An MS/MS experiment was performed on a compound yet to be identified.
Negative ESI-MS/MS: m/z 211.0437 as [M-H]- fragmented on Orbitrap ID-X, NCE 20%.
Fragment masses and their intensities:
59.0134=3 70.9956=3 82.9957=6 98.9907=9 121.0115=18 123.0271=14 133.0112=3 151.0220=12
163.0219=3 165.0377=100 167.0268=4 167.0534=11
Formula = C10H12O3S
Smiles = O=C(O)C1(c2cccs2)CCOCC1
